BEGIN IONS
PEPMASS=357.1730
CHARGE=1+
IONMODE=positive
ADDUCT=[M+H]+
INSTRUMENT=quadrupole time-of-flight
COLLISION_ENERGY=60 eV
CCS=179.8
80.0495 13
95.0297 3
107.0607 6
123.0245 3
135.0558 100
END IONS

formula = C19H21FN4O2
smiles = O=C(c1ccc(F)cc1)N1CCCN(C(=O)c2cnn3c2CCC3)CC1
